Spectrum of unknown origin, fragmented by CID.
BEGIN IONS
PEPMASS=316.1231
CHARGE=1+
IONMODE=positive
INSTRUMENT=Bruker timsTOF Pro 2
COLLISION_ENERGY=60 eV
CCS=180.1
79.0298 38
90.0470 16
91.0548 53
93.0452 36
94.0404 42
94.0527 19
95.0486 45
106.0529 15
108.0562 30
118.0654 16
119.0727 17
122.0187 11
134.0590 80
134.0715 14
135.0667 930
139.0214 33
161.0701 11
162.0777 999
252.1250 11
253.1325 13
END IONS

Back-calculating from [M+H]+, 316.1231 - 1.0073 yields a neutral mass of 315.1158 Da.
Formula: C15H17N5OS, +1.4 ppm, RDBE 10 (one of 42 candidates at 10 ppm).
Taking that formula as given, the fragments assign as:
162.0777 C7H8N5+, loss of C8H10OS
139.0214 C7H7OS+, loss of C8H11N5
135.0667 C6H7N4+, loss of C9H11NOS
91.0548 C7H7+, loss of C8H11N5OS; benzyl/tropylium
The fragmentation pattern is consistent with Cc1nnc2ccc(N(C)Cc3ccc(S(C)=O)cc3)nn12, formula C15H17N5OS.
Other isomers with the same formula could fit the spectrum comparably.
